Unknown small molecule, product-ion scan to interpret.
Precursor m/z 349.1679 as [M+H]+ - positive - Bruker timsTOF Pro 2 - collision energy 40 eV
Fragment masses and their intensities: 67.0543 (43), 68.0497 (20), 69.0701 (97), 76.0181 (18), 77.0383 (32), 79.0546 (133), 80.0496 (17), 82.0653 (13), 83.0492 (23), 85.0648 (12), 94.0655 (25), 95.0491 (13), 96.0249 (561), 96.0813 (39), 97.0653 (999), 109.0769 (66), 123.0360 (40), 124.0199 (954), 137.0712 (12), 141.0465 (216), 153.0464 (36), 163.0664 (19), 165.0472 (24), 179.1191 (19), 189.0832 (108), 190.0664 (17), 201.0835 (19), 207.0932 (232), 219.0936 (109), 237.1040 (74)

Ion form [M+H]+; neutral M computed as 349.1679 - 1.0073 = 348.1606.
Neutral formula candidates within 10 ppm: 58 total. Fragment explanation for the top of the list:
C10H21FN10OS +0.5 ppm, 97%
C17H21FN4O3 +2.5 ppm, 100%
C11H22FN8O2P +5.4 ppm, 100%
Equal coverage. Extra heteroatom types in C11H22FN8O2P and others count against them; C17H21FN4O3 stands (+2.5 ppm, RDBE 9).
The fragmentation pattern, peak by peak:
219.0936 C12H12FN2O+, loss of C5H10N2O2
207.0932 C11H12FN2O+, loss of C6H10N2O2
189.0832 C11H10FN2+, loss of C6H12N2O3
141.0465 C6H6FN2O+, loss of C11H16N2O2
124.0199 C6H3FNO+, loss of C11H19N3O2
97.0653 C6H9O+, loss of C11H13FN4O2
96.0249 C5H3FN+, loss of C12H19N3O3
79.0546 C6H7+, loss of C11H15FN4O3
69.0701 C5H9+, loss of C12H13FN4O3
Fragment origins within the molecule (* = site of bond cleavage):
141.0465 *NC(=O)c1ccc(F)cn1
124.0199 *C(=O)c1ccc(F)cn1
97.0653 *C(*)C1CCOCC1
96.0249 *c1ccc(F)cn1
Confirmed: CC(C)c1noc(C(NC(=O)c2ccc(F)cn2)C2CCOCC2)n1 (C17H21FN4O3).
